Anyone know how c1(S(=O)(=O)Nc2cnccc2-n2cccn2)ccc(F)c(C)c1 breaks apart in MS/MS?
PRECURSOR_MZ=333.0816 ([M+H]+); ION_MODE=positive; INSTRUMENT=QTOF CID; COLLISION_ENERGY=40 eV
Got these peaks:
tall, > 30 %: 133.064, 159.067 [C8H7N4+]. medium, 5–30 %: 132.056. short, ≤ 5 %: 104.037.
